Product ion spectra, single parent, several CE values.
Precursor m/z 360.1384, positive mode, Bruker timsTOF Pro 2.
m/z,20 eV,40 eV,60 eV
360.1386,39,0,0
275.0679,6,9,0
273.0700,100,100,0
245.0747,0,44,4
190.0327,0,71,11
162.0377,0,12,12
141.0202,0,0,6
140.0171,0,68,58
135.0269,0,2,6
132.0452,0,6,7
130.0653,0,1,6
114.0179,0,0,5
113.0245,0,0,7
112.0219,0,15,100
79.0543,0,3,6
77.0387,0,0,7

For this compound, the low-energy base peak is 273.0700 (C14H13N2O2S+) and the high-energy base peak is 112.0219 (C5H6NS+).
1. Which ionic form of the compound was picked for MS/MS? [M+H]+
2. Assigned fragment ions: 273.0700 C14H13N2O2S+; 245.0747 C13H13N2OS+; 140.0171 C6H6NOS+; 112.0219 C5H6NS+
3. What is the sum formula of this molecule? C18H21N3O3S
4. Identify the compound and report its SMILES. O=C(c1cc(NC(=O)c2cnc(CC)s2)ccc1C)N1CCOCC1
5. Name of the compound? 2-ethyl-N-[4-methyl-3-(morpholine-4-carbonyl)phenyl]-1,3-thiazole-5-carboxamide
